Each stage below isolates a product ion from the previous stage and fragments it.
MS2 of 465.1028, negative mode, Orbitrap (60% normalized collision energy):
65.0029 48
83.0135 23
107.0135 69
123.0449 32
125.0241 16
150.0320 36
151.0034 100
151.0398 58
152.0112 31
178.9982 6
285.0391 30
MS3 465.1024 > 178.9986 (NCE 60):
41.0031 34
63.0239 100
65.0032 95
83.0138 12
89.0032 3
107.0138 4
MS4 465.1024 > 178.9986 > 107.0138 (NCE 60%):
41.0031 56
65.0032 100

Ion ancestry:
C21H21O12- -(C13H18O7)-> C8H3O5- -(C2O3)-> C6H3O2-
1. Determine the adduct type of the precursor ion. [M-H]-
2. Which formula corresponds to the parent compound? C21H22O12
3. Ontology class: Flavonoids / Flavonoid glycosides
4. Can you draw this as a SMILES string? O=C1c2c(O)cc(O)cc2OC(c2ccc(O)c(O)c2)C1OC1OC(CO)C(O)C(O)C1O
5. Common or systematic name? Taxifolin-3-glucoside
6. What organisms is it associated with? Tamarix senegalensis, Tamarix nilotica, Hibiscus mutabilis, Rhododendron luteum, among others
